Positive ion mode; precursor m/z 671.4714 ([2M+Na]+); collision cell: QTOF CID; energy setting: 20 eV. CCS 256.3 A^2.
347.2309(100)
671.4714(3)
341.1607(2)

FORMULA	C18H32N2O3
PRECURSOR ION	C36H64N4NaO6+
